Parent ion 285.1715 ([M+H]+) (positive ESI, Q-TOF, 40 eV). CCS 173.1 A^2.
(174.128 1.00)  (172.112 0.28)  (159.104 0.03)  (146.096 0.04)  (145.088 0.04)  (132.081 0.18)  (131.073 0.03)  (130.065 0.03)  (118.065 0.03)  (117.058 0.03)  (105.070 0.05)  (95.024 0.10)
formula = C16H20N4O
fragments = 174.128 C12H16N+, 172.112 C12H14N+, 132.081 C9H10N+, 105.070 C8H9+, 95.024 C4H3N2O+
smiles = CC(NC(=O)c1cc[nH]n1)c1cccc(N2CCCC2)c1
